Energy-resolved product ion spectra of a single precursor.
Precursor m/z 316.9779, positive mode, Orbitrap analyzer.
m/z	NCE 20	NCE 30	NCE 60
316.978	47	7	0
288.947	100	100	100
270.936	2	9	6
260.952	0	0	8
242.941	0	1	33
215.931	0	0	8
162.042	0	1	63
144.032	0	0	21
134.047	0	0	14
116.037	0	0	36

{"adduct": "[M+H]+", "fragments": "288.947 C8H6IN2O2+; 242.941 C7H4IN2+; 162.042 C8H6N2O2+; 144.032 C8H4N2O+; 134.047 C7H6N2O+; 116.037 C7H4N2+", "formula": "C10H9IN2O2", "smiles": "O=C(OCC)c1cn2cc(I)ccc2n1"}
